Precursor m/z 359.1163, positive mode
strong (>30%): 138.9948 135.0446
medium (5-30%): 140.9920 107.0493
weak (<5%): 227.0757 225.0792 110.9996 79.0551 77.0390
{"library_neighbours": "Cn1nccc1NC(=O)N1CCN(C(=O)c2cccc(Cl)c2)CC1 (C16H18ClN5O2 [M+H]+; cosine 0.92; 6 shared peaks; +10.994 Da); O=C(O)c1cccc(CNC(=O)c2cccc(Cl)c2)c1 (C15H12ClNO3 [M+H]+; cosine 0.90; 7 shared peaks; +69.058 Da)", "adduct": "[M+H]+", "candidate_formulas": "C19H19ClN2O3 (+1.7 ppm), C13H23FO8S (-2.1 ppm), C9H19F5N4O3S (-2.2 ppm), C10H18N10OS2 (-4.5 ppm), C12H16ClFN8O2 (+6.0 ppm); 105 CHNOPSFCl formulas within 10 ppm", "formula": "C19H19ClN2O3", "diagnostic_ions": "77.0390 = phenyl", "groups": "amide; phenol; benzene ring; piperazine; aryl chloride", "smiles": "Cc1ccc(C(=O)N2CCN(C(=O)c3ccc(Cl)cc3)CC2)c(O)c1", "instrument": "Bruker timsTOF Pro 2", "collision_energy": "40 eV", "ccs": "190.1"}
